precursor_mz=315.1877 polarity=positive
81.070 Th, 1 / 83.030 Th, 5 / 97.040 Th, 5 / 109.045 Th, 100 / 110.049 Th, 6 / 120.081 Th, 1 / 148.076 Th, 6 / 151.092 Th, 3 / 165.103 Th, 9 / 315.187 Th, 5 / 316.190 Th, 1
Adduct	[M+H]+
Candidate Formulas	C18H28ClFO (-2.7 ppm), C19H23FN2O (+3.1 ppm), C13H25F3N2O3 (-4.1 ppm), C14H26N4O2S (+8.8 ppm); 23 CHNOPSFCl formulas within 10 ppm
Formula	C19H23FN2O
Groups	amide, nitrile, benzene ring, aryl fluoride
Smiles	CCC(Cc1ccc(F)cc1)NC(=O)C1(C#N)CC12CCCC2
Instrument	Bruker timsTOF Pro 2
Collision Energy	20/40/60 eV combined
Ccs	175.6
